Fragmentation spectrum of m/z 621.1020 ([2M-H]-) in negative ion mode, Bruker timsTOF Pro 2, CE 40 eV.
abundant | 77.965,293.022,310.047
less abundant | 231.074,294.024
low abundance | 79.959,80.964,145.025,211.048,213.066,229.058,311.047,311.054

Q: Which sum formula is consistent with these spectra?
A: C10H12F3N3O3S
Q: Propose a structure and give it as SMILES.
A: NS(=O)(=O)NCCNC(=O)c1ccc(C(F)(F)F)cc1
